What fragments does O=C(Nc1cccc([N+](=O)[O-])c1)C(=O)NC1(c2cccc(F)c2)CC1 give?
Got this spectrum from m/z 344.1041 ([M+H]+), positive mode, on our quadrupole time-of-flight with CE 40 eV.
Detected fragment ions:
            mass    intensity [%]
---------------------------------
          75.023              2.4
          93.058              2.4
         109.045             12.4
         115.055             36.7
         122.040              3.7
         133.046             26.3
         135.062             70.8
         137.036             25.6
         152.088            100.0
         160.057             14.2
         165.030             12.2
         178.067             15.5
Collision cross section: 184.4
